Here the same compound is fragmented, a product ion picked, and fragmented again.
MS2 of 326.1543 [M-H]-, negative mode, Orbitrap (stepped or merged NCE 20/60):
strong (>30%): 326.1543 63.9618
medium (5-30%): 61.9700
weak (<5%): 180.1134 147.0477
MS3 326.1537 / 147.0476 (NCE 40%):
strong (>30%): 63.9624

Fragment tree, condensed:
C15H24N3O3S-, minus C9H13N3O gives C6H11O2S-
{"formula": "C15H25N3O3S", "smiles": "O=S(=O)(Nc1cnn(CC2CCOCC2)c1)C1CCCCC1"}
